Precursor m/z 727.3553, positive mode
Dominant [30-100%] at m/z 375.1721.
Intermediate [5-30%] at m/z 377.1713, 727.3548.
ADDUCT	[2M+Na]+
NEUTRAL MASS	352.1821
FORMULA	C18H28N2O3S
INSTRUMENT	Bruker timsTOF Pro 2
COLLISION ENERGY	20 eV
CCS	262.1
